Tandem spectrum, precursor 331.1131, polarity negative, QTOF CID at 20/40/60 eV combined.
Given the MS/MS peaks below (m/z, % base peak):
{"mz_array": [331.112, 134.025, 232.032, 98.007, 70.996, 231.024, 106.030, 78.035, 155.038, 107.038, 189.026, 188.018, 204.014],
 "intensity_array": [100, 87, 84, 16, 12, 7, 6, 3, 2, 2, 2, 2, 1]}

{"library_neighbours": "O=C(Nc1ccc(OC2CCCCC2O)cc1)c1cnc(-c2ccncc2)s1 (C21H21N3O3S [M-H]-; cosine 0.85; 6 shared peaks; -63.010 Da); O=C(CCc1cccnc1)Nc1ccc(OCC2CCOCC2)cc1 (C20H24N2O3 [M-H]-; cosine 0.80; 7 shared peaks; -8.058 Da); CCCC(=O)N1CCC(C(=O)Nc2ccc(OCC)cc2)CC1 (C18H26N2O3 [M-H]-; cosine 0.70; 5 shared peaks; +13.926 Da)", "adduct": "[M-H]-", "neutral_mass": "332.1195", "candidate_formulas": "C17H20N2O3S (+2.7 ppm), C14H24ClF3OS (+4.6 ppm), C17H23ClF2S (+8.0 ppm), C12H24ClF2N2O2P (-8.5 ppm); 74 CHNOPSFCl formulas within 10 ppm", "formula": "C17H20N2O3S", "precursor_ion": "C17H19N2O3S-", "fragments": "232.032 C11H8N2O2S-; 231.024 C11H7N2O2S-; 134.025 C7H4NO2-; 106.030 C6H4NO-; 98.007 C4H4NS-", "smiles": "Cc1ncsc1C(=O)Nc1ccc(OC2CCCCC2O)cc1"}
